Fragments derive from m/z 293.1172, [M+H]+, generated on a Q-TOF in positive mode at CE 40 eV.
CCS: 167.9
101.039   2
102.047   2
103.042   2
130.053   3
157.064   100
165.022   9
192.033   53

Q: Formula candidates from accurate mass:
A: C11H17F5O3 (+0.5 ppm), C14H17ClN4O (+2.9 ppm), C9H17FN6O2S (-6.3 ppm); 39 CHNOPSFCl formulas within 10 ppm
Q: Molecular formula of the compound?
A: C14H17ClN4O
Q: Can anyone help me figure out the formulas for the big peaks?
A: 192.033 C9H7ClN3+
Q: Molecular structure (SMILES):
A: CCOC1CN(Cc2ccc(Cl)cc2-n2cncn2)C1
Q: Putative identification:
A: 1-{5-chloro-2-[(3-ethoxyazetidin-1-yl)methyl]phenyl}-1H-1,2,4-triazole
